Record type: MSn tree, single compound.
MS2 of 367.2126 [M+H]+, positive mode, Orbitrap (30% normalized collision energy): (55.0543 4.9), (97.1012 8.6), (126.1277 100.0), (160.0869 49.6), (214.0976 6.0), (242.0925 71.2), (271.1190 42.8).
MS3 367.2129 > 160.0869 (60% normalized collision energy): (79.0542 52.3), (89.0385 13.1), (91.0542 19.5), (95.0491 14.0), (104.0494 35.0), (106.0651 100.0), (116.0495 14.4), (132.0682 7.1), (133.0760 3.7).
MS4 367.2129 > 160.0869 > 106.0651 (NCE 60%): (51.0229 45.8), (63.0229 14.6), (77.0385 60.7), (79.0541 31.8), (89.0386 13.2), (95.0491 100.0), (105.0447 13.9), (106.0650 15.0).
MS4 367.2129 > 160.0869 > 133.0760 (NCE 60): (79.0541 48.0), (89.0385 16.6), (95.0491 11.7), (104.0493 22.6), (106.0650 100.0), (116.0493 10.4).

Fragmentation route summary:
C21H27N4O2+ -(C12H17NO2)-> C9H10N3+ -(C2H2N2)-> C7H8N+
C21H27N4O2+ -(C12H17NO2)-> C9H10N3+ -(CHN)-> C8H9N2+
FORMULA: C21H26N4O2
SMILES: CC1CCC(N2CC(C(=O)Nc3cn[nH]c3-c3ccccc3)CC2=O)CC1
